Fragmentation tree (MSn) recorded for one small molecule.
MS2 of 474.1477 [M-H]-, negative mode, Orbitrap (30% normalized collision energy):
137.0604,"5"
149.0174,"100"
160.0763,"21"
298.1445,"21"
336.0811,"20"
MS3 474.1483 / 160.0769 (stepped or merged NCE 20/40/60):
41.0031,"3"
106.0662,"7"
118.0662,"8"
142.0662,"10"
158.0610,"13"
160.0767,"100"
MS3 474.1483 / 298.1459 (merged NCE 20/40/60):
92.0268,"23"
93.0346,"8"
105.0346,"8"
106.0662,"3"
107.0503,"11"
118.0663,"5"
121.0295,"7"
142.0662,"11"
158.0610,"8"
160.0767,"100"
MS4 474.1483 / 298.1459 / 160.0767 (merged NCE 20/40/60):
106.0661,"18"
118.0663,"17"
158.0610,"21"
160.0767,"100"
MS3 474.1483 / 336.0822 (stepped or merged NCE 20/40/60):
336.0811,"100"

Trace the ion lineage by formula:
C26H24N3O4S-, minus C16H14N2O3S gives C10H10NO-
C26H24N3O4S-, minus C8H4N2OS gives C18H20NO3-, minus C8H10O2 gives C10H10NO-
formula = C26H25N3O4S
smiles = c1cc(C2C(C(=O)Nc3nc4ccccc4s3)=C(C)NC3=C2C(=O)CCC3)c(OC)cc1OC
name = N-(1,3-BENZOTHIAZOL-2-YL)-4-(2,4-DIMETHOXYPHENYL)-2-METHYL-5-OXO-1,4,5,6,7,8-HEXAHYDROQUINOLINE-3-CARBOXAMIDE
